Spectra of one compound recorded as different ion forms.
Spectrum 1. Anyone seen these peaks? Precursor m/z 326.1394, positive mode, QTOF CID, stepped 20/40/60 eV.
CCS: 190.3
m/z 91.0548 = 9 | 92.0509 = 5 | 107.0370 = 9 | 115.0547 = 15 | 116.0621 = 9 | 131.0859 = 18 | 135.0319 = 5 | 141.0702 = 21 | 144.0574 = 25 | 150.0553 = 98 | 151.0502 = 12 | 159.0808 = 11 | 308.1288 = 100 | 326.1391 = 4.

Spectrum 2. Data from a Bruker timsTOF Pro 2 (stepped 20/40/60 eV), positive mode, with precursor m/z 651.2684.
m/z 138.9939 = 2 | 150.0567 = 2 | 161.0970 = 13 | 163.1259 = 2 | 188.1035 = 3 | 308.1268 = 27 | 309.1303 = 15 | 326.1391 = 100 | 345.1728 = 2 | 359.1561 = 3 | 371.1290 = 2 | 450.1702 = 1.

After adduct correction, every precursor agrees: 325.1321 from 326.1394 as [M+H]+, 325.1306 from 651.2684 as [2M+H]+.
What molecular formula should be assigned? C19H19NO4. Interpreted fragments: from the [M+H]+ precursor, 308.1288 C19H18NO3+; 150.0553 C8H8NO2+; 144.0574 C10H8O+; 141.0702 C11H9+; 131.0859 C10H11+. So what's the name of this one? rac-2-methoxy-4-[(1R,2R)-2-(3-methylphenyl)cyclopropaneamido]benzoic acid. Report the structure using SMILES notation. COc1cc(NC(=O)C2CC2c2cccc(C)c2)ccc1C(=O)O.
